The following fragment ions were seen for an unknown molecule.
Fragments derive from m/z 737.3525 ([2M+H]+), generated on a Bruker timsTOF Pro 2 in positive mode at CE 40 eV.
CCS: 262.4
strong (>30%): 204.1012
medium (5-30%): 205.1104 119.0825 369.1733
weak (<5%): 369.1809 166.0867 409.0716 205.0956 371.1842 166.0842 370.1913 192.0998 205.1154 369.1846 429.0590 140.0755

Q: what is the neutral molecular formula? C21H24N2O4
List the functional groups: amide, lactam, benzene ring
Inferred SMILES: CCOc1ccccc1C(=O)NC(C)c1ccc2c(c1)OC(CC)C(=O)N2
